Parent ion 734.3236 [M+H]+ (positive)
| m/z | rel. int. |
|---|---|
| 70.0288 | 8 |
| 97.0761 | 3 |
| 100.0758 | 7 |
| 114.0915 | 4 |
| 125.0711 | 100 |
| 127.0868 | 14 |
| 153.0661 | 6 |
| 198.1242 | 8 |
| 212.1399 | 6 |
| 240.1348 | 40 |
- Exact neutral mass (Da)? 733.3162
- Provide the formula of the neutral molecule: C40H49Cl2N5O4
- Main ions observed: 240.1348 C11H18N3O3+, 198.1242 C9H16N3O2+, 127.0868 C6H11N2O+, 125.0711 C6H9N2O+, 70.0288 C3H4NO+
- Assign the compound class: Phenylpropanoids and polyketides / Stilbenes
- Structure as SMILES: CCOc1cc(C(C)(C)C)ccc1C1=NC(C)(c2ccc(Cl)cc2)C(C)(c2ccc(Cl)cc2)N1C(=O)N1CCN(CC(=O)N2CCOCC2)CC1
- MS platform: Orbitrap ID-X
- Which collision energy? NCE 45
